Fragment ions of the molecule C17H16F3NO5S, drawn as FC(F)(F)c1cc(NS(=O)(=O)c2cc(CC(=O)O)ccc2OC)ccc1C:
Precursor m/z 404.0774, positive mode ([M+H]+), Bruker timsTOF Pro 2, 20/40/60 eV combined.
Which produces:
# M/Z,relative abundance,annotation
91.0551,18,
106.0656,14,C7H8N+
107.0495,15,C7H7O+
121.0652,22,C8H9O+
174.0535,24,C8H7F3N+
175.0610,71,
181.0499,15,
229.0174,100,C9H9O5S+
